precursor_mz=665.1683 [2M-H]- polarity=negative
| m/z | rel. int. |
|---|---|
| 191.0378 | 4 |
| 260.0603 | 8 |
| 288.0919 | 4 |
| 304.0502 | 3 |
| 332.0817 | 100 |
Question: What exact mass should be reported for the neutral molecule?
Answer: 333.0880
Question: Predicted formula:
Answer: C16H16ClN3O3
Question: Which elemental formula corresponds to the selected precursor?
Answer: C32H31Cl2N6O6-
Question: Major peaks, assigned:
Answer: 260.0603 C13H11ClN3O-; 191.0378 C10H8ClN2-
Question: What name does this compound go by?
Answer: 1-{1-[(2-chlorophenyl)methyl]-1H-pyrazole-4-amido}cyclobutane-1-carboxylic acid
Question: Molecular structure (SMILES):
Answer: O=C(NC1(C(=O)O)CCC1)c1cnn(Cc2ccccc2Cl)c1
Question: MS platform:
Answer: Bruker timsTOF Pro 2
Question: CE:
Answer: stepped 20/40/60 eV
Question: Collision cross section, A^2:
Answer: 248.2
